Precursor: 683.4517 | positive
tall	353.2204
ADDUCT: [2M+Na]+
FORMULA: C20H30N2O2
INSTRUMENT: Bruker timsTOF Pro 2
COLLISION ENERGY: 40 eV
CCS: 252.9
